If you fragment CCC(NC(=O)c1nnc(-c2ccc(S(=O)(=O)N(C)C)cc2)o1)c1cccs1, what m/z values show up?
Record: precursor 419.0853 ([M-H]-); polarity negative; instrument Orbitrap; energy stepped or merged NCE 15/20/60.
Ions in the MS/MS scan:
41.9980	54% [CNO-]
144.0322	7%
252.0449	100% [C10H10N3O3S-]
